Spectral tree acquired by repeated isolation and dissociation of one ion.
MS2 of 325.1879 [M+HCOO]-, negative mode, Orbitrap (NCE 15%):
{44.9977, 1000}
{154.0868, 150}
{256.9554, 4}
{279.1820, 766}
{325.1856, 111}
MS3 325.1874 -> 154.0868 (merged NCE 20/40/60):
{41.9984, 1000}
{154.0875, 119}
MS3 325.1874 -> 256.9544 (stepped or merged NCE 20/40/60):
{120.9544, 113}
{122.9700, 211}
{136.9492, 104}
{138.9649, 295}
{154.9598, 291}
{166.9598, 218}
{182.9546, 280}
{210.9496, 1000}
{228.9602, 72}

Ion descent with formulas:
C15H25N4O4- -(C7H13N3O2)-> C8H12NO2-
What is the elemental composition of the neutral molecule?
C14H24N4O2
Propose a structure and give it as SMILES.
CCc1nn(C)cc1NC(=O)NCC1(O)CCCCC1
